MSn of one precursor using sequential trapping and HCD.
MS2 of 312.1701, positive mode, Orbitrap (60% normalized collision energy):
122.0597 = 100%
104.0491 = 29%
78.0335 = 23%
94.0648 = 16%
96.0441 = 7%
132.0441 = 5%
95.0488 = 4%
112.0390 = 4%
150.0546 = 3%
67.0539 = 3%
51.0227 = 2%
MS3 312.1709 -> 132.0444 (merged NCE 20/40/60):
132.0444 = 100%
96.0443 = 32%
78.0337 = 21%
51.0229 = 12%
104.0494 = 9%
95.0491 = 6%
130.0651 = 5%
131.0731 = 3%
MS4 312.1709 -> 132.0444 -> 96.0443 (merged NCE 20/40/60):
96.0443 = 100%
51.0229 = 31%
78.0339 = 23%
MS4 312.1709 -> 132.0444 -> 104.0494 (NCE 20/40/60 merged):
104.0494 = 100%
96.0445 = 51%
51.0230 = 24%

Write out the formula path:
C18H22N3O2+ -(C10H16N2O)-> C8H6NO+ -(C3)-> C5H6NO+
C18H22N3O2+ -(C10H16N2O)-> C8H6NO+ -(CO)-> C7H6N+
adduct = [M+H]+
formula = C18H21N3O2
smiles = CCOc1cccnc1C(=O)N1CCC(Cc2ccncc2)C1
